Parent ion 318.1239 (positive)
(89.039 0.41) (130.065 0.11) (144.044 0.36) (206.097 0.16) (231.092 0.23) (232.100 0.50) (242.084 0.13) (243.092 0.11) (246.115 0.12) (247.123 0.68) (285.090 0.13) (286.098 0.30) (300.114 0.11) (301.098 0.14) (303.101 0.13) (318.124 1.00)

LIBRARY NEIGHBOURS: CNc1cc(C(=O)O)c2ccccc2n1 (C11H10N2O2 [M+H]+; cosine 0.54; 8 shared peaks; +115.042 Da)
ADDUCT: [M+H]+
CANDIDATE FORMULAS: C10H17FN7O2P (+0.3 ppm), C12H20F4NO2P (-0.5 ppm), C19H15N3O2 (+0.6 ppm), C16H19ClF3N (+2.6 ppm); 26 CHNOPSFCl formulas within 5 ppm
FORMULA: C19H15N3O2
FRAGMENTS: 303.101 C18H13N3O2+, 301.098 C19H13N2O2+, 286.098 C18H12N3O+, 247.123 C17H15N2+, 242.084 C17H10N2+, 232.100 C16H12N2+, 231.092 C16H11N2+, 144.044 C9H6NO+
CLASS: Indoles and derivatives / N-alkylindoles
SMILES: Cn1cc(C2=C(c3cccc(N)c3)C(=O)NC2=O)c2ccccc21
NAME: CP21R7
INSTRUMENT: Orbitrap ID-X, MSn scans merged into one pseudo-MS2
COLLISION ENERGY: NCE 20/40/45/60 merged
